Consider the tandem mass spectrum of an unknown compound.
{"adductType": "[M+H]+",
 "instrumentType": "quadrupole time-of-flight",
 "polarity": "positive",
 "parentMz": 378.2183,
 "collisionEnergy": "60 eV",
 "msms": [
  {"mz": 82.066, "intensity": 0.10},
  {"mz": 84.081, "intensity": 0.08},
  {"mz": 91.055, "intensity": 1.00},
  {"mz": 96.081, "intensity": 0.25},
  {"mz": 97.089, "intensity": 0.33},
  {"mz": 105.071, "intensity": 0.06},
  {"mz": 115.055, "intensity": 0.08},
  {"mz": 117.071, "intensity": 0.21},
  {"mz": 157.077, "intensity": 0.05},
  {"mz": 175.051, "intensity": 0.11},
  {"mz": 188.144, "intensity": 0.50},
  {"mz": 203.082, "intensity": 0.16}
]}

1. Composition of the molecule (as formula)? C23H27N3O2
2. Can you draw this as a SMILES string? c1ccc(CC2CCCN(Cc3nc4cc(C(=O)O)ccc4n3CC)C2)cc1
